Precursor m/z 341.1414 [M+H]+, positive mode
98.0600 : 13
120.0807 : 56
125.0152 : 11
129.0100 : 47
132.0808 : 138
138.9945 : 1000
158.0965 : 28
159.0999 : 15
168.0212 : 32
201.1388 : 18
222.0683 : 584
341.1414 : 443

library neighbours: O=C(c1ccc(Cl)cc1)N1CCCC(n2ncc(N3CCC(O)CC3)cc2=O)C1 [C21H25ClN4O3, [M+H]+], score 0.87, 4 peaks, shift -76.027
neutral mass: 340.1342
formula: C20H21ClN2O
fragments: 222.0683 C12H13ClNO+, 168.0212 C8H7ClNO+, 138.9945 C7H4ClO+, 132.0808 C9H10N+, 120.0807 C8H10N+
rdbe: 11
name: 1-[1-(3-CHLOROBENZOYL)PIPERIDIN-4-YL]-2,3-DIHYDRO-1H-INDOLE
smiles: Clc1cccc(C(=O)N2CCC(N3CCc4ccccc43)CC2)c1
instrument: Orbitrap ID-X
collision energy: merged NCE 20/30/60
